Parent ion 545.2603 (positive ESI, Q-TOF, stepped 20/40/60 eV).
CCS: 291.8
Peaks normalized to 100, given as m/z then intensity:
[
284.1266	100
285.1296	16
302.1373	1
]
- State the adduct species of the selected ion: [2M+Na]+
- Composition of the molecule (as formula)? C15H19NO3
- Which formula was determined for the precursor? C30H38N2NaO6+
- What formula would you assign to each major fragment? 284.1266 C15H19NNaO3+
